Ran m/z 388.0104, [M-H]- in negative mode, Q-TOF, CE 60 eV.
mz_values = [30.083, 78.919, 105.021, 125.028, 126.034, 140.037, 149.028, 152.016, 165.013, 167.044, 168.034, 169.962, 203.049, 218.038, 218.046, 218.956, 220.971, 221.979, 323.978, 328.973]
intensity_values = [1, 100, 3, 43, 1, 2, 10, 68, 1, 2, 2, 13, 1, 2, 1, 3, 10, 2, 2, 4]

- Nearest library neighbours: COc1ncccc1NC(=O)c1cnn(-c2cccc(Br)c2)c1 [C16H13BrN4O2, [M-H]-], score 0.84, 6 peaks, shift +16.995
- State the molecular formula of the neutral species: C17H13BrFN3O2
- Annotate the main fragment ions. 220.971 C9H6BrN2-; 152.016 C7H3FNO2-; 149.028 C8H4FNO-; 125.028 C6H4FNO-; 78.919 Br-
- SMILES: COc1cc(F)ccc1NC(=O)c1cnn(-c2ccc(Br)cc2)c1
